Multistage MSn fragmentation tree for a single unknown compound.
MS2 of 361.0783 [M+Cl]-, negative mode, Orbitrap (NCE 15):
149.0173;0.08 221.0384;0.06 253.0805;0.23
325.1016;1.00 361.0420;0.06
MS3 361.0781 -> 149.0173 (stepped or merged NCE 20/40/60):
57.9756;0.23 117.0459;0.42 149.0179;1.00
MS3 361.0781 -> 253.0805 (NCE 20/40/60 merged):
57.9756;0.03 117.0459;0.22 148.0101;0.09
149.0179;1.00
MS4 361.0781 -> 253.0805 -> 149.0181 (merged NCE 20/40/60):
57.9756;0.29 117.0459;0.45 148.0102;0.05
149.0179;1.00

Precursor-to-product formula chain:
C18H18ClN2O2S- -(C11H13ClO2)-> C7H5N2S-
C18H18ClN2O2S- -(C3H5ClO2)-> C15H13N2S- -(C8H8)-> C7H5N2S-
Give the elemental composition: C18H18N2O2S. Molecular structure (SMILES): O=C(O)CCn1c(SCCc2ccccc2)nc2ccccc21.
